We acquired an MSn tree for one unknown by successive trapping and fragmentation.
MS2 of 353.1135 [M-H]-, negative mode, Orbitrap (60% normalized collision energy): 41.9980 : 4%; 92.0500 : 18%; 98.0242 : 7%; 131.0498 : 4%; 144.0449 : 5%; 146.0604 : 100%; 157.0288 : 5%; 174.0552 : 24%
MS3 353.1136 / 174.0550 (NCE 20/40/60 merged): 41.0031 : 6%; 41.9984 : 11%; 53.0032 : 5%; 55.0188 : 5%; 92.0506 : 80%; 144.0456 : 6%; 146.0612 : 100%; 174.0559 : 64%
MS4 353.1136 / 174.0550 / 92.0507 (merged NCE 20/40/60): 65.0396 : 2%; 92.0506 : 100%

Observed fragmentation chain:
C19H17N2O5-, minus C9H9NO3 gives C10H8NO2-, minus C4H2O2 gives C6H6N-
Formula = C19H18N2O5
Smiles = O(C)c1cccc(N2CC(C(=O)Nc3cccc(C(=O)O)c3)CC2=O)c1
